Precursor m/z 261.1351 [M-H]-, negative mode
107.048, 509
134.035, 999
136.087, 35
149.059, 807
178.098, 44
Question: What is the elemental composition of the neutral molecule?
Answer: C13H18N4O2
Question: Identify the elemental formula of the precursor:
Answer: C13H17N4O2-
Question: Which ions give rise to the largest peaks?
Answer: 178.098 C9H12N3O-, 149.059 C7H7N3O-, 136.087 C7H10N3-, 134.035 C6H4N3O-, 107.048 C5H5N3-
Question: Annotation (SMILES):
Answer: N(C(=O)NC1CC1)c1ccc(N(CC)C(C)=O)nc1
Question: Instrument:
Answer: Orbitrap ID-X
Question: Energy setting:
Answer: NCE 60
